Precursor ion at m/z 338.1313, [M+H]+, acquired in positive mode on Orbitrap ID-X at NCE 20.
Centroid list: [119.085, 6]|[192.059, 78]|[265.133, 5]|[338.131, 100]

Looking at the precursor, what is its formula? C19H20N3OS+
What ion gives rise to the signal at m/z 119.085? C9H11+
Identify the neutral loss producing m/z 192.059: C10H10O
Which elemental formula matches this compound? C19H19N3OS
Which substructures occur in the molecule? amide; benzene ring
Structure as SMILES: CCC(C(=O)N(C)c1nnc(-c2ccccc2)s1)c1ccccc1
